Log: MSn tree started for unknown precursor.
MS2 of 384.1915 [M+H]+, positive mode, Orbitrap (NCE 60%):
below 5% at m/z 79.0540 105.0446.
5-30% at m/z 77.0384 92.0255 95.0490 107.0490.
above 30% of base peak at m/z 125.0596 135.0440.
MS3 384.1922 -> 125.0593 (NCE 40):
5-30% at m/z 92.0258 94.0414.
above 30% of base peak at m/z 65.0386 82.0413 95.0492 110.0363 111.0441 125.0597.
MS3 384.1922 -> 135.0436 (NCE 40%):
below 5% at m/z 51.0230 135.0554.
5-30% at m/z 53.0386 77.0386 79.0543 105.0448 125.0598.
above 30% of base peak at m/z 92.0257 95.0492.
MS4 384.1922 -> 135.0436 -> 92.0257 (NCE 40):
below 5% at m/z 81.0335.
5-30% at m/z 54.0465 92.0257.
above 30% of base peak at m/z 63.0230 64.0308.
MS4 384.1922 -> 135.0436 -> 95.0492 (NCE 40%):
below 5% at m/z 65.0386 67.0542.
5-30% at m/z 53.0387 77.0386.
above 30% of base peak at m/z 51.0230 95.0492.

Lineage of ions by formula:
C21H26N3O4+ -(C13H19N3O2)-> C8H7O2+ -(C2H3O)-> C6H4O+
C21H26N3O4+ -(C13H19N3O2)-> C8H7O2+ -(C2O)-> C6H7O+
1. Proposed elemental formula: C21H25N3O4
2. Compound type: Benzenoids > Benzene and substituted derivatives > Anilides
3. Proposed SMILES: COC(=O)c1ccc(N2CCN(C)CC2)c(NC(=O)c2cccc(OC)c2)c1
